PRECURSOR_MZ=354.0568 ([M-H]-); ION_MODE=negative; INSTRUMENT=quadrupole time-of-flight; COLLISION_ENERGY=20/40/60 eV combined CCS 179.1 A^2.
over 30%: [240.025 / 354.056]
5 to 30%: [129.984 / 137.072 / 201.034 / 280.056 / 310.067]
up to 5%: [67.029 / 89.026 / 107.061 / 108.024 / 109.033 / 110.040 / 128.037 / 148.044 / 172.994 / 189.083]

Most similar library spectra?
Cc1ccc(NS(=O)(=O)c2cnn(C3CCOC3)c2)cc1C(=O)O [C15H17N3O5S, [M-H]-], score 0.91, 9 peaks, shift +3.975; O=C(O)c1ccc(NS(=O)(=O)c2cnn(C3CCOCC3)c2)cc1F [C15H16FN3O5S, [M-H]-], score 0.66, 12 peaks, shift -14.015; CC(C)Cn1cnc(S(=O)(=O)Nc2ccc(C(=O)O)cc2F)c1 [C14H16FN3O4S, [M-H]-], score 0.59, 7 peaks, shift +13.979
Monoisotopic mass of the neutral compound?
355.0638
Which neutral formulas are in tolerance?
C14H20ClF2NOS2 (-0.6 ppm), C14H14FN3O5S (+0.7 ppm), C12H14ClN7O2S (+6.4 ppm), C22H13NO2S (-7.4 ppm); 115 CHNOPSFCl formulas within 10 ppm
Formula:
C14H14FN3O5S
What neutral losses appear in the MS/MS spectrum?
CO2 (carbon dioxide) to 310.067
Any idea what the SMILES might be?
O=C(O)c1cc(NS(=O)(=O)c2cnn(C3CCOC3)c2)ccc1F
